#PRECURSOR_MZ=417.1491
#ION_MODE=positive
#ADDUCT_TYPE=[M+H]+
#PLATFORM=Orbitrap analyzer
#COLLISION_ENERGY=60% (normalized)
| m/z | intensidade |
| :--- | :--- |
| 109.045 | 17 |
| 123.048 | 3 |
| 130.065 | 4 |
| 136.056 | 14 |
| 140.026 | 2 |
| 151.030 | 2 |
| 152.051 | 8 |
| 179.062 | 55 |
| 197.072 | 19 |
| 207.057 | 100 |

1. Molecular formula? C21H22ClFN4O2
2. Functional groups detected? amide, aniline nitrogen, urea, benzene ring, aryl fluoride, aryl chloride
3. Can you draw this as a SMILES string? O=C(c1cc(N2CCNC2=O)ccc1F)N1CCCN(c2ccccc2Cl)CC1
